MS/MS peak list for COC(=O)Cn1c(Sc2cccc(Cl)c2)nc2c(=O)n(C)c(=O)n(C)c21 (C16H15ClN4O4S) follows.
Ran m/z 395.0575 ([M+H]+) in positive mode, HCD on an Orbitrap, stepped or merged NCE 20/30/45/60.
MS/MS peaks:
72.0442  11
100.0391  13
109.0395  5
113.0708  6
125.0151  50
154.9716  6
166.0610  9
223.0286  7
299.0598  23
300.0674  28
335.0361  23
395.0573  100
